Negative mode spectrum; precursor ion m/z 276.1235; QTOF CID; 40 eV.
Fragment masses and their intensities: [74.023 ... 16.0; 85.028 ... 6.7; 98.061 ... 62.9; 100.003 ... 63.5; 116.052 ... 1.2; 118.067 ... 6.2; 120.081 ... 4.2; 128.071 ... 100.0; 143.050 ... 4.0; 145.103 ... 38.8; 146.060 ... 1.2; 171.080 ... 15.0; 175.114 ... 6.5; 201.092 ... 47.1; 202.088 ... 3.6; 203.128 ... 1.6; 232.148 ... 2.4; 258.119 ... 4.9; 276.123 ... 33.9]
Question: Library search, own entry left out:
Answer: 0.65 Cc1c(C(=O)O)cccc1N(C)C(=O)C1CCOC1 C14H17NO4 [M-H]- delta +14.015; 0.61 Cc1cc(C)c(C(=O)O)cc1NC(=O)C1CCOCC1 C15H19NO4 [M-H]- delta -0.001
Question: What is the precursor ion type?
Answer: [M-H]-
Question: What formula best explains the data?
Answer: C15H19NO4
Question: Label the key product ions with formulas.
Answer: 201.092 C13H13O2-; 145.103 C11H13-; 128.071 C6H10NO2-; 100.003 C3H2NO3-; 98.061 C5H8NO-
Question: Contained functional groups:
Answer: carboxylic acid; amide; benzene ring
Question: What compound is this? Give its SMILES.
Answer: Cc1ccccc1C1(C(=O)NCC(=O)O)CCOCC1
Question: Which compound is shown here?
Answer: 2-{[4-(2-methylphenyl)oxan-4-yl]formamido}acetic acid
